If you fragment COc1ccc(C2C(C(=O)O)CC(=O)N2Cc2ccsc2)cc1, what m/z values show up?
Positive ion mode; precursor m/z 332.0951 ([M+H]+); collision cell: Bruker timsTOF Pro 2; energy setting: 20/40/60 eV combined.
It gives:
91.0543(5)[C7H7+] 97.0108(100)[C5H5S+] 99.0068(5)[C4H3O3+] 121.0652(19)[C8H9O+] 145.0655(4)[C10H9O+] 147.0810(14)[C10H11O+] 148.0773(10)[C9H10NO+] 172.0763(14)[C11H10NO+] 191.0711(4)[C11H11O3+] 219.0654(8)[C12H11O4+] 248.0923(17)[C13H14NO4+] 332.0951(5)[C17H18NO4S+]
CCS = 174.7
